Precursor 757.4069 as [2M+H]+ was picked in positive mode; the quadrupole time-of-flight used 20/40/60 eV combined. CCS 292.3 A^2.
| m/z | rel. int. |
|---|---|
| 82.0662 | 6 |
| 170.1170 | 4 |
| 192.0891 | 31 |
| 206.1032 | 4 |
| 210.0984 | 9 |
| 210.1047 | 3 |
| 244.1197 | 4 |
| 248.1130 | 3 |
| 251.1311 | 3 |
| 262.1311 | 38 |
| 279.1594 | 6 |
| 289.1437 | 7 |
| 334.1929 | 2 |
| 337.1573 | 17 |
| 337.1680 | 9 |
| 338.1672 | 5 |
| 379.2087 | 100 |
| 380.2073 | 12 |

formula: C17H26N6O4
precursor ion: C34H53N12O8+
smiles: CC(C)OCC(=O)NCC1(C)CN(c2nc3c(cnn3C)c(=O)[nH]2)CCO1
